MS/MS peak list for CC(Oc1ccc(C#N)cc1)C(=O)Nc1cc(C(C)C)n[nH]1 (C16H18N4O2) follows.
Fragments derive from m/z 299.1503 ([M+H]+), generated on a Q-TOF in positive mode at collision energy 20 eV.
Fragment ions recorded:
| m/z | rel. int. | ion |
|---|---|---|
| 110.072 | 2 | C5H8N3+ |
| 125.095 | 26 |  |
| 126.103 | 13 | C6H12N3+ |
| 136.087 | 2 | C7H10N3+ |
| 138.067 | 3 | C6H8N3O+ |
| 146.060 | 5 | C9H8NO+ |
| 152.119 | 38 | C8H14N3+ |
| 162.103 | 2 | C9H12N3+ |
| 180.114 | 28 | C9H14N3O+ |
| 181.121 | 57 |  |
| 281.139 | 7 | C16H17N4O+ |
| 299.151 | 100 | C16H19N4O2+ |
